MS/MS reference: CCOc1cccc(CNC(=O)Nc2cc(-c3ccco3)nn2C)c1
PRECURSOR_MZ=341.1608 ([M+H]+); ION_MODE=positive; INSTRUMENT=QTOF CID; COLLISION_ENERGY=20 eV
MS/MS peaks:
INTENSE, above 30% of base peak: m/z 341.1619 [C18H21N4O3+]; 190.0616 [C9H8N3O2+]; 164.0823 [C8H10N3O+]
MODERATE, 5-30%: m/z 135.0808 [C9H11O+]
FAINT, below 5%: m/z 162.0665 [C8H8N3O+]
